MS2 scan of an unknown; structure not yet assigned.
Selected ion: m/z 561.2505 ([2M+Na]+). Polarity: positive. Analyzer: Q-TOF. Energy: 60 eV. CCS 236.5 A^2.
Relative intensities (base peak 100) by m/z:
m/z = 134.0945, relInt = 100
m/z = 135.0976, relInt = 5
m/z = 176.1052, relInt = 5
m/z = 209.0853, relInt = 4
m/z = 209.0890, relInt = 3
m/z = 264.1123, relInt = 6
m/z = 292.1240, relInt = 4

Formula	C11H19N5OS
Smiles	C1CCC(N(C)C(=O)CSc2nnnn2C)CC1
